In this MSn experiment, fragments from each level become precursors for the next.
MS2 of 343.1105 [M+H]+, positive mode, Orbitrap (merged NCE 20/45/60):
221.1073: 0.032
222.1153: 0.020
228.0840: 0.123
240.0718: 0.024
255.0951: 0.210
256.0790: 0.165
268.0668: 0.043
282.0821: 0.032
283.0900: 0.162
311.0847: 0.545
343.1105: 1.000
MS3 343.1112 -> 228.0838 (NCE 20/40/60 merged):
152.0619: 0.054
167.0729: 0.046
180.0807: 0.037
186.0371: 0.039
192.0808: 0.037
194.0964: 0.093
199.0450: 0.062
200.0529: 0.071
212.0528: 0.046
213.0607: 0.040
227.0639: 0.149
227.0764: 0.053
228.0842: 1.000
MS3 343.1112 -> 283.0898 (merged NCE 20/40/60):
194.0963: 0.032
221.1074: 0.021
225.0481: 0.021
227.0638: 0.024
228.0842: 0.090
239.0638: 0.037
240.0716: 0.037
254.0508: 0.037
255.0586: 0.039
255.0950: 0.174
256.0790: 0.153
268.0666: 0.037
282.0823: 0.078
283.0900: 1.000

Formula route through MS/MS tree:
C18H19N2O3S+ -(C2H4O2)-> C16H15N2OS+
Elemental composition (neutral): C18H18N2O3S. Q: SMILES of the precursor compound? c1cc(C)oc1-c1c2c(nc3sc(C(=O)OC)c(N)c13)CCCC2.
